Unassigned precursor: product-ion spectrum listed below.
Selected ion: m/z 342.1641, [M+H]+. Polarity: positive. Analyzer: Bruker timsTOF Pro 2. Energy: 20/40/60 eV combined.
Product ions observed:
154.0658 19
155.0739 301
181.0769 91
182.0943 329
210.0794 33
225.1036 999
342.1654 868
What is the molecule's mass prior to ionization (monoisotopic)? 341.1562
Assignment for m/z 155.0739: C11H9N+
Formula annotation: C19H23N3OS
What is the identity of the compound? N-{1-[4-(pyridin-4-yl)phenyl]ethyl}-1,4-thiazepane-4-carboxamide
SMILES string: CC(NC(=O)N1CCCSCC1)c1ccc(-c2ccncc2)cc1
